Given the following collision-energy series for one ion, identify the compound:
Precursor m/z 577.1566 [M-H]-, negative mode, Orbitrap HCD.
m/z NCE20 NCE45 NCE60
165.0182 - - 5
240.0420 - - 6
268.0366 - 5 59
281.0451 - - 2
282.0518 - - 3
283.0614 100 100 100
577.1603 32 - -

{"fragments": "283.0614 C16H11O5-, 268.0366 C15H8O5-", "formula": "C27H30O14", "class": "Phenylpropanoids and polyketides > Flavonoids", "np_class": "Shikimates and Phenylpropanoids; Flavonoids", "smiles": "COc1cc(OC2OC(COC3OCC(O)C(O)C3O)C(O)C(O)C2O)c2c(=O)cc(-c3ccc(O)cc3)oc2c1", "name": "Yuankanin"}
